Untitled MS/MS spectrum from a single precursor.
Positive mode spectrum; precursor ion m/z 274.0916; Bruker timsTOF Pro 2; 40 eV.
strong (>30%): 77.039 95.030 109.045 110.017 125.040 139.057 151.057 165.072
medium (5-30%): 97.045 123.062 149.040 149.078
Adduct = [M+H]+
Neutral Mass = 273.0835
Fragments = 125.040 C7H6FO+; 109.045 C7H6F+; 95.030 C6H4F+
Formula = C12H16FNO3S
Groups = methoxy, sulfonamide, benzene ring, aryl fluoride
Smiles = C=C(C)CN(C)S(=O)(=O)c1ccc(F)c(OC)c1
